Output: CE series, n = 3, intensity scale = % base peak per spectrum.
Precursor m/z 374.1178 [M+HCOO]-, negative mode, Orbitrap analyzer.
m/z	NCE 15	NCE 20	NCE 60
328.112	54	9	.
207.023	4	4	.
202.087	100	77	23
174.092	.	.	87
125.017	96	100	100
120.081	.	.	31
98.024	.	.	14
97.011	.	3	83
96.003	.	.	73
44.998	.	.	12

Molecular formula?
C17H19N3O2S
Which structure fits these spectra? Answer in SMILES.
Cc1ccc(NC(=O)CCC(=O)NN=Cc2cccs2)cc1C
